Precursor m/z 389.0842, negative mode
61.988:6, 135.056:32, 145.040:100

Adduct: [M+Cl]-
Neutral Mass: 354.1150
Candidate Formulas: C9H22Cl2F2N6O2 (-0.4 ppm), C18H18N4O2S (-0.7 ppm), C19H19N2O3P (+4.2 ppm); 46 CHNOPSFCl formulas within 5 ppm
Formula: C18H18N4O2S
Groups: amide, benzene ring, thiazole
Smiles: Cc1ccc(-c2ccc(=O)n(C(C)C(=O)Nc3ncc(C)s3)n2)cc1
Instrument: Orbitrap ID-X
Collision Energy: NCE 60%
